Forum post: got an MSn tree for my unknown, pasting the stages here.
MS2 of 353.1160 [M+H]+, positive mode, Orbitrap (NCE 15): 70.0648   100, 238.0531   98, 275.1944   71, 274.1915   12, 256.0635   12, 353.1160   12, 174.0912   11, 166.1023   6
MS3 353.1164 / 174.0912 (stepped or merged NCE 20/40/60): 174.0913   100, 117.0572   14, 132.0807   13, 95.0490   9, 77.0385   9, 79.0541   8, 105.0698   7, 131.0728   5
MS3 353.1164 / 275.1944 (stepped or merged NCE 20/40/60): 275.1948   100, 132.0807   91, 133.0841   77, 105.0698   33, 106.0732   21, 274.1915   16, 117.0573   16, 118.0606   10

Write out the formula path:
C16H21N2O5S+, minus C5H9NO4S gives C11H12NO+
Candidate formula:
C16H20N2O5S
Structure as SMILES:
C=CCN(CC(=O)O)S(=O)(=O)c1ccc2c(c1)CCCN2C(C)=O
